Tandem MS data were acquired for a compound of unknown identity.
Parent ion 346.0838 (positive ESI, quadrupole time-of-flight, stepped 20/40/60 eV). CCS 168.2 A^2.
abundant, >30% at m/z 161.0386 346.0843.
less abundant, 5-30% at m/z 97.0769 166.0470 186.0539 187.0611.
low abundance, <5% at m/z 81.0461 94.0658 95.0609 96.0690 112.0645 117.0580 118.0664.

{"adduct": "[M+H]+", "formula": "C14H14F3N3O2S", "smiles": "Cc1cnn(C)c1S(=O)(=O)N1CCc2c1cccc2C(F)(F)F"}
